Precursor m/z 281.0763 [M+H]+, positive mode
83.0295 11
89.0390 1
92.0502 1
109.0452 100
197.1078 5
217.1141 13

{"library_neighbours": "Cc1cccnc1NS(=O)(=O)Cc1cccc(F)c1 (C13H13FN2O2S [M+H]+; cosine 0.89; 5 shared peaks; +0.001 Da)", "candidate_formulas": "C13H10F6 (+1.3 ppm), C5H15ClF2N6OS (+2.0 ppm), C7H12F4N2O5 (+2.8 ppm), C13H13FN2O2S (+3.0 ppm); 44 CHNOPSFCl formulas within 10 ppm", "formula": "C13H13FN2O2S", "diagnostic_ions": "109.0452 = fluorobenzyl", "smiles": "Cc1ccnc(NS(=O)(=O)Cc2ccc(F)cc2)c1", "instrument": "Bruker timsTOF Pro 2", "collision_energy": "20/40/60 eV combined", "ccs": "155.1"}
